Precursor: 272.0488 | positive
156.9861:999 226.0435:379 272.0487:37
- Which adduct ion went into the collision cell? [M+H]+
- Formula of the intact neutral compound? C12H11ClFNO3
- What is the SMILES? O=C(O)C1CCCN1C(=O)c1cccc(F)c1Cl
- Instrument: Bruker timsTOF Pro 2
- Collision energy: 20 eV
- CCS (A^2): 152.5
